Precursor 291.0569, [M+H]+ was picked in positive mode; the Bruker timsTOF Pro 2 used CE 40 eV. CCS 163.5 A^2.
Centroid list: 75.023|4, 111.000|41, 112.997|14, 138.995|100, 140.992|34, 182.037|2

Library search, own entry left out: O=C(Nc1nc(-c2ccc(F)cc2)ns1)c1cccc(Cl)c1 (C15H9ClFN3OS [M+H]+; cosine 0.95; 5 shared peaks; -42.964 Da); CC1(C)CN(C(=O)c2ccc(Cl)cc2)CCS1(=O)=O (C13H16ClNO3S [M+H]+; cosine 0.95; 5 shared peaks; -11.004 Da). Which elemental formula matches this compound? C11H15ClN2O3S. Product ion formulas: 138.995 C7H4ClO+, 111.000 C6H4Cl+, 75.023 C6H3+. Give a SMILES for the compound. CCS(=O)(=O)NCCNC(=O)c1ccc(Cl)cc1. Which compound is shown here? 4-chloro-N-(2-ethanesulfonamidoethyl)benzamide.
